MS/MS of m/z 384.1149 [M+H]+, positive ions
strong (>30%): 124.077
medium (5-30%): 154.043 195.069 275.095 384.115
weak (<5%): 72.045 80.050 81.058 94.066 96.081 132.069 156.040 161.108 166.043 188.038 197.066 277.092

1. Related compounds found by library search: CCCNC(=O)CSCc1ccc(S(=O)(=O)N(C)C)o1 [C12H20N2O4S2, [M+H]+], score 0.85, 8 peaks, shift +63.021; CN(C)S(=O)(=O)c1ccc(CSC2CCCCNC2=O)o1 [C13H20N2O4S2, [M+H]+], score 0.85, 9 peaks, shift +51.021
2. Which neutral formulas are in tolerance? C17H22ClN3O3S (+1.5 ppm), C14H26Cl2F3NOS (+3.1 ppm), C13H26N3O4PS2 (-6.8 ppm); 141 CHNOPSFCl formulas within 10 ppm
3. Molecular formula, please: C17H22ClN3O3S
4. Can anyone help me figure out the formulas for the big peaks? 275.095 C15H16ClN2O+; 195.069 C10H12ClN2+; 124.077 C7H10NO+; 96.081 C6H10N+
5. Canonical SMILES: CN(C)S(=O)(=O)c1ccc(CN2CCN(c3ccccc3Cl)CC2)o1
6. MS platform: Bruker timsTOF Pro 2
7. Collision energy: stepped 20/40/60 eV
8. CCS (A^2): 182.6
